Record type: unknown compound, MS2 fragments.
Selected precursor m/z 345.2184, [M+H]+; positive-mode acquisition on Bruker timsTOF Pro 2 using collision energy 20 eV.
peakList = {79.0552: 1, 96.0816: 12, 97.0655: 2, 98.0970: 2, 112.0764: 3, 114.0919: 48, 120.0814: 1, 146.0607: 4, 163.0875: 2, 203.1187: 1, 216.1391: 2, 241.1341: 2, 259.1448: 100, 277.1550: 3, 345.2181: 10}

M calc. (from [M+H]+): 345.2184 - 1.0073 = 344.2111 Da
Of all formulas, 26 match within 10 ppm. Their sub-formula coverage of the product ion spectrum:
C20H28N2O3 +3.3 ppm, 100%
C15H29ClN6O +5.8 ppm, 94%
C14H29N6O2P +6.3 ppm, 96%
C13H25FN8O2 +7.8 ppm, 97%
Parsimony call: C20H28N2O3 (+3.3 ppm, RDBE 8) beats C13H25FN8O2, which covers the fragments equally but needs more heteroatom kinds.
Top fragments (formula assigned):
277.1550 C15H21N2O3+, loss of C5H8
259.1448 C15H19N2O2+, loss of C5H10O
146.0607 C9H8NO+, loss of C11H21NO2
114.0919 C6H12NO+, loss of C14H17NO2
112.0764 C6H10NO+, loss of C14H19NO2
96.0816 C6H10N+, loss of C14H19NO3
Parts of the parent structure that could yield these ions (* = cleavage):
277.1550 *OCc1cccc(CNC(=O)NC2CC3CCC2O3)c1
259.1448 *Cc1cccc(CNC(=O)NC2CC3CCC2O3)c1
146.0607 *Cc1cccc(CNC(*)=O)c1
114.0919 *NC1CC2CCC1O2
Record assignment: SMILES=O=C(NCc1cccc(COC2CCCC2)c1)NC1CC2CCC1O2; formula=C20H28N2O3
